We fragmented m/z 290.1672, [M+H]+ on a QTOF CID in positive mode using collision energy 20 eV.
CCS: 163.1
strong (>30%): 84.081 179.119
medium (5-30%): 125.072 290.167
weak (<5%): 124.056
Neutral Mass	289.1590
Precursor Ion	C16H21FN3O+
Formula	C16H20FN3O
Groups	amide, aniline nitrogen, nitrile, benzene ring, piperidine, aryl fluoride
Smiles	N#CCCCC(=O)N1CCC(Nc2ccccc2F)CC1
